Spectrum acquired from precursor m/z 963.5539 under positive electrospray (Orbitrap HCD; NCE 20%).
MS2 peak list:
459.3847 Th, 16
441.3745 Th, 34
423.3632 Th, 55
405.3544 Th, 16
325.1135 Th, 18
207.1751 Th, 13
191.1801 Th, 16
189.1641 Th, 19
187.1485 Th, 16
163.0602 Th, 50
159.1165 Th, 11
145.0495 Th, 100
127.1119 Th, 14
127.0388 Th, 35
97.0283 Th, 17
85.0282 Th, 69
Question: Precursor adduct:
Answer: [M+H]+
Question: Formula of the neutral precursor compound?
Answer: C48H82O19
Question: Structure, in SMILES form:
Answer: CC(CCC(OC1OC(COC2OC(CO)C(O)C(O)C2O)C(O)C(O)C1O)C(C)(C)O)C1CCC2(C)C3CC=C4C(CCC(OC5OC(CO)C(O)C(O)C5O)C4(C)C)C3(C)C(O)CC12C
Question: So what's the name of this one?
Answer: Mogroside III
